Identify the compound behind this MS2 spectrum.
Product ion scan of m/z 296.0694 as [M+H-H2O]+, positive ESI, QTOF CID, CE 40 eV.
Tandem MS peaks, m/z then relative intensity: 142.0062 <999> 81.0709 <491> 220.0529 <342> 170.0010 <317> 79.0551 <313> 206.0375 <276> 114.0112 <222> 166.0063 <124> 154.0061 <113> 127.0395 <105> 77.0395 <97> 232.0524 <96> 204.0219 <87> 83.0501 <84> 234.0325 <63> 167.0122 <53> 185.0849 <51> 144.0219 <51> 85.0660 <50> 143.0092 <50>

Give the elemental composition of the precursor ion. C14H15ClNO4+
Major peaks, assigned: 220.0529 C12H11ClNO+, 170.0010 C7H5ClNO2+, 142.0062 C6H5ClNO+, 81.0709 C6H9+, 79.0551 C6H7+
What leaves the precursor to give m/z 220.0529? C2H4O3
Q: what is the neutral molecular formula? C14H16ClNO5
What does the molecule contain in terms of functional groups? carboxylic acid, amide, phenol, benzene ring, aryl chloride
SMILES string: O=C(O)CC1(C(=O)Nc2cccc(Cl)c2O)CCOCC1
